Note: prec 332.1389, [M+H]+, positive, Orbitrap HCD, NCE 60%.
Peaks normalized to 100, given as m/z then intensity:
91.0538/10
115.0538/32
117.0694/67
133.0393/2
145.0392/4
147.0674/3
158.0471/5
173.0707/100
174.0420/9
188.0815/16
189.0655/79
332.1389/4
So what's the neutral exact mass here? 331.1321. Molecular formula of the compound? C20H17N3O2. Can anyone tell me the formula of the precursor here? C20H18N3O2+. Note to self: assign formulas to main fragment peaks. 173.0707 C10H9N2O+; 117.0694 C9H9+; 115.0538 C9H7+. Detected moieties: benzene ring. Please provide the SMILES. CCc1nc2cc(-c3noc(C4(c5ccccc5)CC4)n3)ccc2o1.
